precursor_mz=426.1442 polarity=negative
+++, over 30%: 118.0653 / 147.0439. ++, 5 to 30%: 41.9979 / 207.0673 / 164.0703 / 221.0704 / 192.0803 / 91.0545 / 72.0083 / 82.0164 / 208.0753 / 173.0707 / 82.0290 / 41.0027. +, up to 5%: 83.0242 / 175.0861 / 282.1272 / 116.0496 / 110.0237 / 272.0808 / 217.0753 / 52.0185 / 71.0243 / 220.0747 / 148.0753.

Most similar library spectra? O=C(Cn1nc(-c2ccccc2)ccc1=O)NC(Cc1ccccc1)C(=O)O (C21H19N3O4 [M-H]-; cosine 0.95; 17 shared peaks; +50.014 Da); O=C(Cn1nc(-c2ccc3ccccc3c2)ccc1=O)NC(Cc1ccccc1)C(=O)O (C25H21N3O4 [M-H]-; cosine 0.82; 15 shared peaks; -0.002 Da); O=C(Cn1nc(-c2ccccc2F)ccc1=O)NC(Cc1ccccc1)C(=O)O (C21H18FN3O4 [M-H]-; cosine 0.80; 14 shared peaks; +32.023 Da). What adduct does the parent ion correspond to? [M-H]-. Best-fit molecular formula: C25H21N3O4. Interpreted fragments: 164.0703 C9H10NO2-; 118.0653 C8H8N-; 41.9979 CNO-. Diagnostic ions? 41.9979 = cyanate. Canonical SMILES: c1(-c2ccc(=O)n(CC(=O)NC(Cc3ccccc3)C(=O)O)n2)cccc2ccccc12. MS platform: Orbitrap ID-X. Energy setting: NCE 60.
